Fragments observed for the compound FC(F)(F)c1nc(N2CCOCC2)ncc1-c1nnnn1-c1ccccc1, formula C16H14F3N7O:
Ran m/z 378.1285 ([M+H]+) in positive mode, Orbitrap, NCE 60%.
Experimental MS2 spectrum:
x 77.038, relInt 15
x 95.049, relInt 35
x 105.044, relInt 16
x 218.052, relInt 19
x 239.073, relInt 18
x 245.063, relInt 15
x 259.079, relInt 17
x 335.111, relInt 100
